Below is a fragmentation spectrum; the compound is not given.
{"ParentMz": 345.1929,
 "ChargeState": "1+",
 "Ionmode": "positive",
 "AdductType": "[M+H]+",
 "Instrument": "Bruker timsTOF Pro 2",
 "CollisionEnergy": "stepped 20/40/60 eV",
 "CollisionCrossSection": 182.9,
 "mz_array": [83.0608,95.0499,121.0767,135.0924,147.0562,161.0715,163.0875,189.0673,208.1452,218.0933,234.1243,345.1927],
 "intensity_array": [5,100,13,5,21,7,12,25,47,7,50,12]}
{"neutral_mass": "344.1848", "precursor_ion": "C18H25N4O3+", "fragments": "234.1243 C12H16N3O2+, 208.1452 C11H18N3O+, 189.0673 C10H9N2O2+, 147.0562 C8H7N2O+, 95.0499 C6H7O+", "formula": "C18H24N4O3", "rdbe": "9", "groups": "amide; lactam; furan; pyrazole", "smiles": "CCN1C(=O)CCC(C(=O)NCc2occc2C)C1c1ccnn1C"}
